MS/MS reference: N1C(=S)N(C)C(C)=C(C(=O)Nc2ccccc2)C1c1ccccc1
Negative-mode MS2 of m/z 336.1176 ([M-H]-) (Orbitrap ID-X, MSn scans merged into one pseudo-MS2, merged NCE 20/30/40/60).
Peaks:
57.9754/56.4 66.0347/6.6 67.0187/9.1 92.0505/32.3 111.0022/4.1 125.0179/9.8 126.0256/10.5 144.0451/6.1 144.0817/7.6 160.0766/37.8 183.0924/7.4 201.0490/7.9 202.0569/35.3 217.0801/100.0 243.0588/6.3 245.0618/9.3 263.1182/13.4 302.1294/21.2 319.0901/2.9 336.1168/35.3
